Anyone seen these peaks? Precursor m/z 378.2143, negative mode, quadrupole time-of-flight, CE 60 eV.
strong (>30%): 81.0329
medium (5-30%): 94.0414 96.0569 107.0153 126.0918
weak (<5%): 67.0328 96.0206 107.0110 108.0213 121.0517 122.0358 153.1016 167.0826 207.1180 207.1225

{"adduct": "[M+HCOO]-", "formula": "C17H27N5O2", "smiles": "C=CCC(CC)NC(=O)Nc1cnn(CC(=O)NC2CCCC2)c1"}
